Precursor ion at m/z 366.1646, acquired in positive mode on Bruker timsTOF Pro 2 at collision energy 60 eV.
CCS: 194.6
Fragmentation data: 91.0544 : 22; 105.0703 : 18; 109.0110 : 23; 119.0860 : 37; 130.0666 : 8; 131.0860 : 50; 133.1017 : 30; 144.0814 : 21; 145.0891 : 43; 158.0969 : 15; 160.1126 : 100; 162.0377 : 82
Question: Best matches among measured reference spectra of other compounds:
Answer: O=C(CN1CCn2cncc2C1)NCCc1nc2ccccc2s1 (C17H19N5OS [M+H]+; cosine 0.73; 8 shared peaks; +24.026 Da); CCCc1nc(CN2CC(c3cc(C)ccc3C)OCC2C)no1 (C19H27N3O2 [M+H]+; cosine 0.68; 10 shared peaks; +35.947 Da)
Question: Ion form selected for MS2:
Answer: [M+H]+
Question: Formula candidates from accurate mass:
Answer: C18H24FN3O2S (0.0 ppm), C21H23N3OS (+3.1 ppm), C11H21F2N9OS (+4.2 ppm), C14H20FN9S (+7.3 ppm); 70 CHNOPSFCl formulas within 10 ppm
Question: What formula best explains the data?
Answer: C21H23N3OS
Question: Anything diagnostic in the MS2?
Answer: 91.0544 = benzyl/tropylium
Question: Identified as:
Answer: N-[2-(1,3-benzothiazol-2-yl)ethyl]-2-(6-methyl-1,2,3,4-tetrahydroisoquinolin-2-yl)acetamide
Question: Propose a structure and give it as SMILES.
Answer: Cc1ccc2c(c1)CCN(CC(=O)NCCc1nc3ccccc3s1)C2
